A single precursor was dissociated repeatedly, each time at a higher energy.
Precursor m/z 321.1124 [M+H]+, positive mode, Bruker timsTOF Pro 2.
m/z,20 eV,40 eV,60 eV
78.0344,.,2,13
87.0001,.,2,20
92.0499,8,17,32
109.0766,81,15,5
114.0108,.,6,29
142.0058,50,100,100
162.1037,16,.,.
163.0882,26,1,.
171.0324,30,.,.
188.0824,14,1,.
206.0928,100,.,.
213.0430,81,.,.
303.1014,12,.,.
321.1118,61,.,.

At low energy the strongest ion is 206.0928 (C10H12N3O2+), but at high energy 142.0058 (C6H5ClNO+) outgrows it.
Fragments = 303.1014 C15H16ClN4O+, 213.0430 C9H10ClN2O2+, 206.0928 C10H12N3O2+, 188.0824 C10H10N3O+, 171.0324 C7H8ClN2O+, 142.0058 C6H5ClNO+, 114.0108 C5H5ClN+, 109.0766 C6H9N2+
Formula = C15H17ClN4O2
Smiles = Cn1cc(Cl)cc1C(=O)NCCC(=O)NCc1ccccn1
